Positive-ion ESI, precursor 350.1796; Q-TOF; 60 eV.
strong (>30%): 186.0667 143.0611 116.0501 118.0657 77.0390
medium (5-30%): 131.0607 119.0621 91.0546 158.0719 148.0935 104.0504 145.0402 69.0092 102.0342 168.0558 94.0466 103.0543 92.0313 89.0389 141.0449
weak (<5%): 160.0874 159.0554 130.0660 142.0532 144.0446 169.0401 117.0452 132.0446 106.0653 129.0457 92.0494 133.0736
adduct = [M+H]+
formula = C17H21F2N5O
fragments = 186.0667 C10H8N3O+, 143.0611 C6H8FN2O+, 77.0390 C6H5+
diagnostic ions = 77.0390 = phenyl
name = 1-[1-(2,2-difluoroethyl)piperidin-4-yl]-3-(1-phenyl-1H-pyrazol-3-yl)urea
smiles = O=C(Nc1ccn(-c2ccccc2)n1)NC1CCN(CC(F)F)CC1
